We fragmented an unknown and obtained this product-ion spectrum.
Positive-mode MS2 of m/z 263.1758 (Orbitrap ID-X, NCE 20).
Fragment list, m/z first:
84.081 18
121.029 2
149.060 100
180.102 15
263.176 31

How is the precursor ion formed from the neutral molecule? [M+H]+
What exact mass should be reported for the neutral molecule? 262.1681
What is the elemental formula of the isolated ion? C15H23N2O2+
Label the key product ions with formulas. 180.102 C10H14NO2+, 149.060 C9H9O2+, 84.081 C5H10N+
Formula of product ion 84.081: C5H10N+
What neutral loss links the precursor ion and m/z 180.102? C5H9N
Signature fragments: 84.081 = tetrahydropyridinium (piperidine type)
Candidate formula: C15H22N2O2
DBE: 6
Which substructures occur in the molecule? amide; secondary amine; benzene ring; piperidine
Give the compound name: 4-ethoxy-N-methyl-N-piperidin-4-ylbenzamide
Proposed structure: CCOc1ccc(C(=O)N(C)C2CCNCC2)cc1
